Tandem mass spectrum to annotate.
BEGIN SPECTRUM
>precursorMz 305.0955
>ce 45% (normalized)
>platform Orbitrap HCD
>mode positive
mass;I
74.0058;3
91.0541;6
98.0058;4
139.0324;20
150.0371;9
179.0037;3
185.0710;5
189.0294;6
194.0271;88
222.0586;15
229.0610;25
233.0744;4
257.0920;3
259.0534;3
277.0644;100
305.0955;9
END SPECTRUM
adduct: [M+H]+
formula: C15H16N2O3S
smiles: S(C)c1nc(C)cc(Oc2ccc(C(=O)OCC)cc2)n1
